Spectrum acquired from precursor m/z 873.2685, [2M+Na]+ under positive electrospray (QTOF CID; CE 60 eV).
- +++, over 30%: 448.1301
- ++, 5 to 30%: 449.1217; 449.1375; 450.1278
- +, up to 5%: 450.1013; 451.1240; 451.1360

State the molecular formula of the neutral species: C22H23N3O4S. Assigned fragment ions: 448.1301 C22H23N3NaO4S+.
